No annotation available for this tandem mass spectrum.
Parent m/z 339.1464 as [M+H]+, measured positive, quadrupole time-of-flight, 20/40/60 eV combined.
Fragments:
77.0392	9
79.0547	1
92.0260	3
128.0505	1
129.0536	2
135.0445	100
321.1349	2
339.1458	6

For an [M+H]+ ion, the uncharged species has mass 339.1464 - 1.0073 = 338.1391 Da.
formula_candidates=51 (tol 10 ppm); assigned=C18H18N4O3; error=+3.6 ppm; rdbe=12
Identify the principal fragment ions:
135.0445 C8H7O2+, loss of C10H12N4O; methylenedioxybenzyl or methoxybenzoyl
92.0260 C4H2N3+, loss of C14H17NO3
77.0392 C6H5+, loss of C12H14N4O3; phenyl
Result: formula C18H18N4O3, SMILES COc1ccccc1C(=O)Nc1cccc(OCCn2cncn2)c1
